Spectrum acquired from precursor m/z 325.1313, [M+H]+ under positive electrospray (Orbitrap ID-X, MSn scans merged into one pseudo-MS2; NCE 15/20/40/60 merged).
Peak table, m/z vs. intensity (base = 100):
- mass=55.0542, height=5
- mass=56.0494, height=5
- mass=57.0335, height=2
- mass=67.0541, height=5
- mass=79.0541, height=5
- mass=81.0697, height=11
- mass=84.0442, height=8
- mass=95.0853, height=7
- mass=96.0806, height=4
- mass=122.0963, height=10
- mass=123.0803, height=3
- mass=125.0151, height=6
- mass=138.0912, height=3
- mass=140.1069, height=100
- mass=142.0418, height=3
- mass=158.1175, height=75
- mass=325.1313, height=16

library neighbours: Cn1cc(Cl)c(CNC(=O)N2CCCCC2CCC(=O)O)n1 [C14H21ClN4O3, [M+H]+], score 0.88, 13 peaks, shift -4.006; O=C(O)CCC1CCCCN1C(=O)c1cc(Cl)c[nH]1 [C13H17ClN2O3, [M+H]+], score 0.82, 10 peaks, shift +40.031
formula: C16H21ClN2O3
smiles: O=C(O)CCC1CCCCN1C(=O)NCc1cccc(Cl)c1
